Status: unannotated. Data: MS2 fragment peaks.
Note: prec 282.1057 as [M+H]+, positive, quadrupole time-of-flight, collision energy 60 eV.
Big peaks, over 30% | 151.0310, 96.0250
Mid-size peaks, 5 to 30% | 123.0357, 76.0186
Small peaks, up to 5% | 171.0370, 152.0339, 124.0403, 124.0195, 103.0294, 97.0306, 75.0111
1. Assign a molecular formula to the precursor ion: C13H14F2N3O2+
2. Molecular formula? C13H13F2N3O2
3. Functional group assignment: amide, pyridine
4. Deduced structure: CCCc1cc(C(=O)Nc2ccc(C(F)F)nc2)no1
